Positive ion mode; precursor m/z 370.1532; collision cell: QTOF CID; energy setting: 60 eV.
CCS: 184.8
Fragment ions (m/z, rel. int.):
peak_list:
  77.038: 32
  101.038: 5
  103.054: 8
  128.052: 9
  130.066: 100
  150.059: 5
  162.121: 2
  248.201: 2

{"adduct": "[M+Na]+", "formula": "C21H21N3O2", "smiles": "CCN(Cc1c[nH]c2ccccc12)C(=O)CC1C(=O)Nc2ccccc21"}
